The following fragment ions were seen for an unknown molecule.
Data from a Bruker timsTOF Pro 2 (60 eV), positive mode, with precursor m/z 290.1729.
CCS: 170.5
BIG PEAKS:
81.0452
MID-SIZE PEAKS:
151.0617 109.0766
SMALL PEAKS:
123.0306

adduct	[M+H]+
formula	C13H19N7O
smiles	c1nn(CC)cc1CN(C)C(=O)c1nc2n(n1)CCCN2
